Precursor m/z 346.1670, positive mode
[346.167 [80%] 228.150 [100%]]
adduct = [M+H]+
formula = C20H19N5O
fragments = 228.150 C14H18N3+
smiles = N1(C(=O)c2cc(C#N)c[nH]2)CCc2c(ncn2CCc2ccccc2)C1
instrument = Bruker timsTOF Pro 2
collision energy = 20 eV
ccs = 188.1
